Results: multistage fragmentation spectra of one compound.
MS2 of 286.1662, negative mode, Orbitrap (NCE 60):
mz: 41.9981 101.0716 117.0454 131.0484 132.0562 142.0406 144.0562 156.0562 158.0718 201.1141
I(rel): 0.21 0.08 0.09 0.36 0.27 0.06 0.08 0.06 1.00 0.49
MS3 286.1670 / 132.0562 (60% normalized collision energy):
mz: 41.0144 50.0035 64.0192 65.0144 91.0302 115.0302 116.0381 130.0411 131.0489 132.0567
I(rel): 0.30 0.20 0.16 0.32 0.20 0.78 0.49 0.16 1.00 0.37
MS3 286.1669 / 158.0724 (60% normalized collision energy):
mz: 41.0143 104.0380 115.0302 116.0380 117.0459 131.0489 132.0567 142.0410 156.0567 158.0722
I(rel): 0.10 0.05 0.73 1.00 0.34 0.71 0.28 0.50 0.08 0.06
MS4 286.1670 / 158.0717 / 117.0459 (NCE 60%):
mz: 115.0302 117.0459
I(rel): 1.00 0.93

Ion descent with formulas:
C15H20N5O-, minus C8H14N2O gives C7H6N3-
C15H20N5O-, minus C6H12N2O gives C9H8N3-, minus C2H3N gives C7H5N2-
1. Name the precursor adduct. [M-H]-
2. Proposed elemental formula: C15H21N5O
3. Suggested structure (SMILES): CN(C)CC(=O)N1CCN(c2cccc3[nH]cnc23)CC1
